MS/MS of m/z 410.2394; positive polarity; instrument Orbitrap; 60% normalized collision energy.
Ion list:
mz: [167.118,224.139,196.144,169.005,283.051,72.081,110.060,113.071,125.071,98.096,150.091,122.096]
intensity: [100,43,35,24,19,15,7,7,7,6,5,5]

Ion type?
[M+H]+
Mass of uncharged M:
409.2325
Precursor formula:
C19H32N5O5+
Identify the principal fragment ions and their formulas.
224.139 C11H18N3O2+; 196.144 C10H18N3O+; 167.118 C9H15N2O+
Give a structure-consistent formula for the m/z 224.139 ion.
C11H18N3O2+
Neutral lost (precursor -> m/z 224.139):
C8H14N2O3
MolecularFormula:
C19H31N5O5
Ring/double-bond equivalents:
7
Present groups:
amide; imide; tertiary amine; urea; carbamate; piperidine; piperazine
What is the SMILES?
CCCN1CCC2(CC1)NC(=O)N(CC(=O)N1CCN(C(=O)OCC)CC1)C2=O
